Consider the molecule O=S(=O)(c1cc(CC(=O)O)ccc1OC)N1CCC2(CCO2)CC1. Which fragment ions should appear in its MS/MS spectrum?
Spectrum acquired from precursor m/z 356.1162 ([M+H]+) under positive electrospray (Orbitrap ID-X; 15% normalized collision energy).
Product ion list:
pic 93.070 / 6
pic 229.017 / 11
pic 246.043 / 5
pic 247.027 / 24
pic 258.043 / 100
pic 265.038 / 4
pic 326.105 / 8
pic 356.116 / 11
